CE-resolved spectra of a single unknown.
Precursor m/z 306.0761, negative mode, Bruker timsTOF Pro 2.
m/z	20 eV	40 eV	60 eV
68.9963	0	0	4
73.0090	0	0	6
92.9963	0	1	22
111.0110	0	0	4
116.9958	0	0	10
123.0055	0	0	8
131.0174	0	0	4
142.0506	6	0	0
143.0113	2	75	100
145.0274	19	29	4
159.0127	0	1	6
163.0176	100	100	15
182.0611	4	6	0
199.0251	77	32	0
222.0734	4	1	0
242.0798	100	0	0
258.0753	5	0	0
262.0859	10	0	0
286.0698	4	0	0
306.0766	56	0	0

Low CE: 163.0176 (C7H3F4-) most intense. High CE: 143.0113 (C7H2F3-) most intense.
Q: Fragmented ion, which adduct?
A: [M-H]-
Q: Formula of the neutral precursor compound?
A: C13H13F4NO3
Q: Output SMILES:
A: CC(C)C(NC(=O)c1cccc(C(F)(F)F)c1F)C(=O)O
Q: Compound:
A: (2S)-2-{[2-fluoro-3-(trifluoromethyl)phenyl]formamido}-3-methylbutanoic acid
